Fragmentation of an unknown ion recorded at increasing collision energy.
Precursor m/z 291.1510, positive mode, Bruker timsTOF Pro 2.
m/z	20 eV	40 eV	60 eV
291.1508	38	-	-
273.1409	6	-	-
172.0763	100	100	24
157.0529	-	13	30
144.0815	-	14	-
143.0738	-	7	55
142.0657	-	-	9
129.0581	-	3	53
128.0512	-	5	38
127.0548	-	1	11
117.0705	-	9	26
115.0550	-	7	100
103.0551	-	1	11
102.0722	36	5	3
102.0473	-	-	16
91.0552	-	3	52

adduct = [M+H]+
fragments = 129.0581 C6H8FNO+, 128.0512 C6H7FNO+, 127.0548 C10H7+, 115.0550 C6H8FO+, 103.0551 C5H8FO+, 102.0722 C5H9FN+, 102.0473 C5H7FO+, 91.0552 C4H8FO+
formula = C16H19FN2O2
smiles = CC(C)(C#N)c1ccc(C(=O)N2CC(F)CC2CO)cc1
name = 2-{4-[(2S,4S)-4-fluoro-2-(hydroxymethyl)pyrrolidine-1-carbonyl]phenyl}-2-methylpropanenitrile
